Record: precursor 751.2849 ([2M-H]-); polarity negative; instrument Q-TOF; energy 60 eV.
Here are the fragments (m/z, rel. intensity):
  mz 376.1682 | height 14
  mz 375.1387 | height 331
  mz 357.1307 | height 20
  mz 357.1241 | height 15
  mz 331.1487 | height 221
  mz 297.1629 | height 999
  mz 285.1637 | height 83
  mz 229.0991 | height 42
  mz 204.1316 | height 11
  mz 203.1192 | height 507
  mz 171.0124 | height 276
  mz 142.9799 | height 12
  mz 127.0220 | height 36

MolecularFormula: C19H24N2O4S. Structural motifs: carboxylic acid; amide; thioether; benzene ring. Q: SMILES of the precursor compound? O=C(CC1(C(=O)O)CCSC1)Nc1ccc(C(=O)NC2CCCC2)cc1.
